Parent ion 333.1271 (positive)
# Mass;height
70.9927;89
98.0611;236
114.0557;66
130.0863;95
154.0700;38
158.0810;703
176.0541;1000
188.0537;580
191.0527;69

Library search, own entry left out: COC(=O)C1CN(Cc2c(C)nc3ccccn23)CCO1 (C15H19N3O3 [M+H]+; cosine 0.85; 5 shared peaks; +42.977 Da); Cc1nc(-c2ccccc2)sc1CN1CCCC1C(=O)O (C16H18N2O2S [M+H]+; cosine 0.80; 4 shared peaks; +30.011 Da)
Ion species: [M+H]+
What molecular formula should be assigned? C17H20N2O3S
Q: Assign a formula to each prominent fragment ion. 188.0537 C11H10NS+, 176.0541 C10H10NS+, 158.0810 C7H12NO3+, 130.0863 C6H12NO2+, 114.0557 C5H8NO2+, 98.0611 C5H8NO+
What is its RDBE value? 9
Does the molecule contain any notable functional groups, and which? ester; methoxy; tertiary amine; benzene ring; morpholine; thiazole
What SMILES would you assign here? COC(=O)C1CN(Cc2cnc(-c3ccc(C)cc3)s2)CCO1
Instrument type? Bruker timsTOF Pro 2
CE: 40 eV
Collision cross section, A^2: 179.4
